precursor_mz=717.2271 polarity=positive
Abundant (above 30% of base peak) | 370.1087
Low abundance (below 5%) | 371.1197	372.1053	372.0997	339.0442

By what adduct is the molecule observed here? [2M+Na]+. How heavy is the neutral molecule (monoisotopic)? 347.1191. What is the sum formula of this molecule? C18H21NO4S. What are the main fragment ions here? 370.1087 C18H21NNaO4S+. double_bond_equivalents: 9. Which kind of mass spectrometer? Bruker timsTOF Pro 2. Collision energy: 40 eV. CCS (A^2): 250.8.
